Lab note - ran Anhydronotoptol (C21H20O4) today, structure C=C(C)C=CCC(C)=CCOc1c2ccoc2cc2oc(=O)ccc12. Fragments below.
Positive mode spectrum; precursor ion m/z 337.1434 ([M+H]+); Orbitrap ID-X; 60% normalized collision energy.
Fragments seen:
147.0437 (100), 203.0338 (83), 91.0538 (37), 131.0488 (36), 67.0538 (30), 159.0438 (28), 93.0694 (21), 121.0644 (16), 79.0538 (14), 107.0850 (13), 109.1009 (12), 81.0694 (12), 55.0539 (10), 175.0387 (10), 95.0487 (10), 119.0489 (9)
